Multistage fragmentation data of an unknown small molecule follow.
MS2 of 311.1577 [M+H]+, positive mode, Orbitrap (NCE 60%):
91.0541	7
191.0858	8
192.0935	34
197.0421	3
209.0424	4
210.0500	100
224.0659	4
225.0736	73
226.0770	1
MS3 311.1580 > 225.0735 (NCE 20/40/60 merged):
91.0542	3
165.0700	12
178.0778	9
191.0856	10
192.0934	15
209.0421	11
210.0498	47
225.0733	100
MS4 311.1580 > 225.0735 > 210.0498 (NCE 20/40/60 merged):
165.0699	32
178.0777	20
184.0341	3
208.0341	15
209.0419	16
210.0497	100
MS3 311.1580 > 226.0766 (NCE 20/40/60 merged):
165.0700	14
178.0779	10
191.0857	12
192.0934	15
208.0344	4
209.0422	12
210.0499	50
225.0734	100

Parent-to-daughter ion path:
C19H23N2S+ -(C4H10N2)-> C15H13S+ -(CH3)-> C14H10S+
Formula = C19H22N2S
Smiles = Cc1cccc2c1Sc1ccccc1CC2N1CCNCC1
